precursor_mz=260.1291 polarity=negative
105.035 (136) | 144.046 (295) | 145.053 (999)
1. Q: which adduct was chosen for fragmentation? [M-H]-
2. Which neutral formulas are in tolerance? C15H19NO3 (-0.4 ppm), C10H20ClN5O (+2.8 ppm), C10H19F4NO2 (+4.5 ppm); 11 CHNOPSFCl formulas within 10 ppm
3. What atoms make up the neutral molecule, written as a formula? C15H19NO3
4. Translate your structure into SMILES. CC(C)N(C(=O)c1cccc(C(=O)O)c1)C1CCC1
5. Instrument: Bruker timsTOF Pro 2
6. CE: 60 eV
7. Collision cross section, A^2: 179.9
